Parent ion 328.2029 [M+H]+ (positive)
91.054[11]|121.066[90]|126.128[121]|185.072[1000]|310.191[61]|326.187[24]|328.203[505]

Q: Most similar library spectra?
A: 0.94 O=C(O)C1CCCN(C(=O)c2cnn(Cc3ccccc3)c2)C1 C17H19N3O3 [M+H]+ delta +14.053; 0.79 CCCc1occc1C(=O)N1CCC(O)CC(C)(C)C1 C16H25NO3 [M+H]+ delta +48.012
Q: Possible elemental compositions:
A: C19H25N3O2 (+2.9 ppm), C11H29N5O4S (+4.9 ppm), C14H25F4N3O (+6.9 ppm), C12H30FN5S2 (+9.0 ppm); 27 CHNOPSFCl formulas within 10 ppm
Q: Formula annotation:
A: C19H25N3O2
Q: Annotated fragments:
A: 310.191 C19H24N3O+, 185.072 C11H9N2O+, 126.128 C8H16N+, 121.066 C8H9O+
Q: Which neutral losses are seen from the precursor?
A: H2O (water) to 310.191
Q: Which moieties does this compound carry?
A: amide, alcohol, benzene ring, pyrazole
Q: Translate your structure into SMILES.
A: Cn1cc(C(=O)N2CCC(O)CC(C)(C)C2)c(-c2ccccc2)n1
Q: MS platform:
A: Bruker timsTOF Pro 2
Q: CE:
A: 20 eV
Q: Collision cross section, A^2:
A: 180.4
